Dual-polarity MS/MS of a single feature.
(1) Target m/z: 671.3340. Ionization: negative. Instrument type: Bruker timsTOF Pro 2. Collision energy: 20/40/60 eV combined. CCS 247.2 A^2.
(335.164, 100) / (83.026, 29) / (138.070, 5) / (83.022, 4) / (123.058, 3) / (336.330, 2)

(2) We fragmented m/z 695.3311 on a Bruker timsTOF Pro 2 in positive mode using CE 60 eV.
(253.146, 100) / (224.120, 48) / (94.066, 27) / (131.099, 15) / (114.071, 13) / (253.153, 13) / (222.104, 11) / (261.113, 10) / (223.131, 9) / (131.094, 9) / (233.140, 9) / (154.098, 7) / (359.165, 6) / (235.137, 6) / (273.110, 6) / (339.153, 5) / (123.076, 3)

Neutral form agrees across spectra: 336.1706 from 671.3340 as [2M-H]-; 336.1709 from 695.3311 as [2M+Na]+.
1. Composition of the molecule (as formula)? C15H21FN6O2
2. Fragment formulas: from the [2M+Na]+ precursor, 273.110 C12H13N6O2+; 253.146 C12H18FN4O+; 154.098 C7H12N3O+; 131.099 C6H12FN2+; 114.071 C6H9FN+
3. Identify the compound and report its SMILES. CCc1cc(C(=O)NCC2CC(F)CN2Cc2noc(C)n2)[nH]n1
